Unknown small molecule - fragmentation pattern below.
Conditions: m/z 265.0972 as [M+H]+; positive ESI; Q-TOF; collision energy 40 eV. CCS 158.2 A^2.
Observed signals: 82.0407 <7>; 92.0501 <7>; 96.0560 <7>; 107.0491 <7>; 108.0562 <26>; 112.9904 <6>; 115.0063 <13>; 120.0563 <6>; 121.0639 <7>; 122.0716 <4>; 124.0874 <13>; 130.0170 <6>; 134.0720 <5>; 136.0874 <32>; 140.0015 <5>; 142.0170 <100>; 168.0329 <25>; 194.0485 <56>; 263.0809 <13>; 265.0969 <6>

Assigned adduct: [M+H]+. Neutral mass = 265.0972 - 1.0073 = 264.0899 Da.
Even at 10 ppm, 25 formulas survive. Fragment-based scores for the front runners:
C8H16N4O4S +2.6 ppm, 97%
C11H13ClN6 +3.4 ppm, 98%
C9H9FN8O +6.0 ppm, 93%
Top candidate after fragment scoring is C11H13ClN6 at +3.4 ppm with RDBE 8.
Given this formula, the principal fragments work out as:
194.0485 C9H9ClN3+, loss of C2H5N3
168.0329 C7H7ClN3+, loss of C4H7N3
142.0170 C5H5ClN3+, loss of C6H9N3
136.0874 C7H10N3+, loss of C4H4ClN3
124.0874 C6H10N3+, loss of C5H4ClN3
115.0063 C4H4ClN2+, loss of C7H10N4
108.0562 C5H6N3+, loss of C6H8ClN3
96.0560 C4H6N3+, loss of C7H8ClN3
82.0407 C3H4N3+, loss of C8H10ClN3
Bond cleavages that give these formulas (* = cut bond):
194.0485 *C1CCN(c2ncc(Cl)cn2)CC1
136.0874 *CCC(CC*)c1nnc[nH]1
115.0063 *c1ncc(Cl)cn1
82.0407 *C(*)c1nnc[nH]1
Solution: 5-chloro-2-[4-(4H-1,2,4-triazol-3-yl)piperidin-1-yl]pyrimidine (C11H13ClN6), SMILES n1c[nH]c(C2CCN(c3ncc(Cl)cn3)CC2)n1.
